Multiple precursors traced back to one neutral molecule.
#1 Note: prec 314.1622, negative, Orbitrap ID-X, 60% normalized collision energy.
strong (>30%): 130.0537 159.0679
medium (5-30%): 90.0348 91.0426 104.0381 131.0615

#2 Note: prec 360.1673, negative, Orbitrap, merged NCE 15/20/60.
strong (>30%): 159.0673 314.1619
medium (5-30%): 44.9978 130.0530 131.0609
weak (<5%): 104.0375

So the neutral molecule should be 315.1695 from 314.1622 as [M-H]-, 315.1691 from 360.1673 as [M+HCOO]-.
Question: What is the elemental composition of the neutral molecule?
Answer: C16H21N5O2
Question: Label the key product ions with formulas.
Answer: from the [M-H]- precursor, 159.0679 C8H7N4-, 131.0615 C8H7N2-, 130.0537 C8H6N2-, 104.0381 C6H4N2-, 91.0426 C6H5N-
Question: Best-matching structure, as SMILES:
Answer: COCCC1(CNC(=O)Nc2cccc(-n3ccnn3)c2)CC1
